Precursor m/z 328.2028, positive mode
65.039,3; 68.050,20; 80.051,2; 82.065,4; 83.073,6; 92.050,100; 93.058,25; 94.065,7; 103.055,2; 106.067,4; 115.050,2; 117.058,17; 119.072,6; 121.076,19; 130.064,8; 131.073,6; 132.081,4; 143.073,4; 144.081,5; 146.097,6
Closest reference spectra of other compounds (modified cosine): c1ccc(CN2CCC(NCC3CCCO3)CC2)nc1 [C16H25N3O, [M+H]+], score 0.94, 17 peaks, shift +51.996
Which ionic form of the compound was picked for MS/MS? [M+H]+
Exact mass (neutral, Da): 327.1947
Formula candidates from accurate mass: C12H25N9S (+0.5 ppm), C19H25N3O2 (+2.6 ppm), C14H23F2N7 (-8.5 ppm); 28 CHNOPSFCl formulas within 10 ppm
Predicted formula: C19H25N3O2
Top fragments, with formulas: 121.076 C7H9N2+, 117.058 C8H7N+, 93.058 C6H7N+, 92.050 C6H6N+, 68.050 C4H6N+
Output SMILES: COc1cc(NC2CCN(Cc3ccccn3)CC2)cc(OC)c1
Molecule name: N-(3,5-dimethoxyphenyl)-1-[(pyridin-2-yl)methyl]piperidin-4-amine
Which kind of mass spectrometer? Bruker timsTOF Pro 2
Which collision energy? 60 eV
Collision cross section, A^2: 186.7
